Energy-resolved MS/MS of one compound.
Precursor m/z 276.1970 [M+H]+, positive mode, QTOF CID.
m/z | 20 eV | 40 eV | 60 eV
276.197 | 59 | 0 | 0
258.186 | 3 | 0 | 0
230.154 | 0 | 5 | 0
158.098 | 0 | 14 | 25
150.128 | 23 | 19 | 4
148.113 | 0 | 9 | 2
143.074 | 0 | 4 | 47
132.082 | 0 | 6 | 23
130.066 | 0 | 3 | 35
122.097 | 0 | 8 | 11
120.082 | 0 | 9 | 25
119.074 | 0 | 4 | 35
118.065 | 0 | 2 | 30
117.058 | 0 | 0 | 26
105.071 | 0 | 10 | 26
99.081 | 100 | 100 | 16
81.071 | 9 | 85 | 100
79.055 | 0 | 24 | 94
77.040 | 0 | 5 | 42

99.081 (C6H11O+) rules the low-energy spectrum, and 81.071 (C6H9+) rules the high-energy one.
Formula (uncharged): C17H25NO2. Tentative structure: c1(CC)cccc(CC)c1NC(=O)C1CC(C)CCO1.
